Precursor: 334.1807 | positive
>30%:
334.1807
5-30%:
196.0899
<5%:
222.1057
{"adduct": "[M+H]+", "formula": "C15H23N7S", "fragments": "196.0899 C9H14N3S+", "smiles": "n1ccnn1CCN1CCN(c2cc(CC)nc(SC)n2)CC1", "name": "4-ethyl-2-(methylsulfanyl)-6-{4-[2-(2H-1,2,3-triazol-2-yl)ethyl]piperazin-1-yl}pyrimidine", "instrument": "Orbitrap ID-X", "collision_energy": "NCE 20%"}
